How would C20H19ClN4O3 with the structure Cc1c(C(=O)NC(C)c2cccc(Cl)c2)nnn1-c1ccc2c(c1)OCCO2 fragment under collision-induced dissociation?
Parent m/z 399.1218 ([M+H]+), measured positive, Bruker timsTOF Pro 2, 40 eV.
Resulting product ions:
261.0990   3, 244.0725   4, 216.0664   100, 190.0873   10, 189.0755   5, 189.0389   3, 188.0561   97, 176.0712   14, 175.0638   8, 174.0558   3, 162.0561   7, 160.0764   3, 160.0403   34, 139.0319   62, 134.0607   8, 132.0817   3, 132.0450   3, 103.0550   22, 77.0391   2
Collision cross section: 203.2
